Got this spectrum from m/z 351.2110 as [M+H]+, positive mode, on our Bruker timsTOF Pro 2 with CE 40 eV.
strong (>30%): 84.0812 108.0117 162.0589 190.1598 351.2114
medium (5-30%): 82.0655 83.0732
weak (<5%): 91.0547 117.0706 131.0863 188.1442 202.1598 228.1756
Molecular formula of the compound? C19H30N2O2S. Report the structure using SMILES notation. CS(=O)(=O)N1CCC(N2CCC(CCc3ccccc3)CC2)CC1.
